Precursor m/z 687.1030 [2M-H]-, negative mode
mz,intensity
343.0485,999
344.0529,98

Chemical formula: C13H11F3N4O2S
MS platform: Bruker timsTOF Pro 2
Collision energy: 20 eV
CCS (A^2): 244.3
